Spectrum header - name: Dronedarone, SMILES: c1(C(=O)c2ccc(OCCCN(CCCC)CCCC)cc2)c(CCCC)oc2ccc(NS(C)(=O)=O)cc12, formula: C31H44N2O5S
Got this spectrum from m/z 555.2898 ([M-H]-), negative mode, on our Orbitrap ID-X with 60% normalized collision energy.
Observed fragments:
#mass/charge Intensity Ion
308.1280 1000 C19H18NO3-
76.9699 511 CHO2S-
93.0342 482 C6H5O-
307.1202 447 C19H17NO3-
306.1123 334 C19H16NO3-
277.0735 285
356.0582 271 C18H14NO5S-
320.1280 243 C20H18NO3-
63.9621 243 O2S-
305.1047 212 C19H15NO3-
78.9855 188 CH3O2S-
278.0814 120
292.0636 111 C14H14NO4S-
213.0790 103
475.2950 98 C30H39N2O3-
264.0661 75
